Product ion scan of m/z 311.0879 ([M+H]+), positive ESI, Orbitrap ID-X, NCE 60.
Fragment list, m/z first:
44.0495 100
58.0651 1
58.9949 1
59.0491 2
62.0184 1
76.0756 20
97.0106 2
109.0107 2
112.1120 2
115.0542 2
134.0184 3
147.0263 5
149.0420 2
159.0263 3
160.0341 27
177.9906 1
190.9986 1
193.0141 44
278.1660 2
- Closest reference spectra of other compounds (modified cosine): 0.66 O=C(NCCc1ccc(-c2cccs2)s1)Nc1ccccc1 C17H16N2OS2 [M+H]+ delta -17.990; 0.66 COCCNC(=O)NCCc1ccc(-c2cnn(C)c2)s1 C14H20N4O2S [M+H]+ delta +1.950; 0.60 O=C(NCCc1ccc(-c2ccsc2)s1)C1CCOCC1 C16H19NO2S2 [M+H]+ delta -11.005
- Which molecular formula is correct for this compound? C14H18N2O2S2
- List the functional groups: methoxy, urea, thiophene
- Can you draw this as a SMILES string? c1cc(-c2cccs2)sc1CCNC(=O)NCCOC
- Identify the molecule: 1-(2-{[2,2'-bithiophene]-5-yl}ethyl)-3-(2-methoxyethyl)urea
